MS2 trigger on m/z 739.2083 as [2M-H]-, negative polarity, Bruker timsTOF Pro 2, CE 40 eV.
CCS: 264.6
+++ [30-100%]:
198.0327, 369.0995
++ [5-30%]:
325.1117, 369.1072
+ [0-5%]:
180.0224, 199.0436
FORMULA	C20H19ClN2O3
PRECURSOR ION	C40H37Cl2N4O6-
FRAGMENTS	325.1117 C19H18ClN2O-; 198.0327 C9H9ClNO2-; 180.0224 C9H7ClNO-
SMILES	Cc1cccc2[nH]cc(CC(=O)N(CC(=O)O)Cc3ccc(Cl)cc3)c12
